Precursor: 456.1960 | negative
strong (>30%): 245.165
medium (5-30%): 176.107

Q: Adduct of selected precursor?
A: [M+HCOO]-
Q: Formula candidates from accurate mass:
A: C23H29N3O2S (-0.6 ppm), C11H29F3N7O4P (+1.8 ppm), C18H32F2NO5P (-2.0 ppm), C14H28F2N7O3P (+4.5 ppm); 47 CHNOPSFCl formulas within 5 ppm
Q: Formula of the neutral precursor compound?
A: C23H29N3O2S
Q: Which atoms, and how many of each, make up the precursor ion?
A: C24H30N3O4S-
Q: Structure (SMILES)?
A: CSc1cccc(NC(=O)N2CCCC(C)(C(=O)NCc3ccc(C)cc3)C2)c1
Q: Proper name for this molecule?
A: 3-METHYL-N3-[(4-METHYLPHENYL)METHYL]-N1-[3-(METHYLSULFANYL)PHENYL]PIPERIDINE-1,3-DICARBOXAMIDE
Q: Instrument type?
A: Orbitrap ID-X
Q: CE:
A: NCE 60
